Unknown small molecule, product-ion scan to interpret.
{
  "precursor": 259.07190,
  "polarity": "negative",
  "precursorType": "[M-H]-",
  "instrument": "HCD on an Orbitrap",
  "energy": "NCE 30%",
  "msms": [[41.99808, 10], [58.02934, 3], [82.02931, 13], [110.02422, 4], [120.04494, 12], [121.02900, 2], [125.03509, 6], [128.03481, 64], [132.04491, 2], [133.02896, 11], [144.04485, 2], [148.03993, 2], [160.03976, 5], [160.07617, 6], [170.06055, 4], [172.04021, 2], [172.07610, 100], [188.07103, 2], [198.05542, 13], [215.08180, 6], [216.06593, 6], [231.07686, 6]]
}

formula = C13H12N2O4
smiles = c1cccc2c1C(O)N(C1CCC(=O)NC1=O)C2=O
